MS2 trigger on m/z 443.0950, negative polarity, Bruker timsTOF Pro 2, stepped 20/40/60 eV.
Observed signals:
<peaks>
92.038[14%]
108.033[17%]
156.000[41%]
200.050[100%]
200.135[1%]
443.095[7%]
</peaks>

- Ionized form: [M-H]-
- Chemical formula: C21H21ClN4O3S
- Annotated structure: CN(C)S(=O)(=O)c1ccc(NC(=O)NC(c2ccccc2)c2cccc(Cl)c2)nc1
